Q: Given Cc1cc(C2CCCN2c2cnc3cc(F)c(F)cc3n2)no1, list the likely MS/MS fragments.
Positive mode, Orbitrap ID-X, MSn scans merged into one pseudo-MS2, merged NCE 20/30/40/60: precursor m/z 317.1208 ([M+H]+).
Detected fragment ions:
strong (>30%): 234.0838
medium (5-30%): 88.0181 165.0259 166.0212 183.0365 317.1210
weak (<5%): 136.0756 219.0604
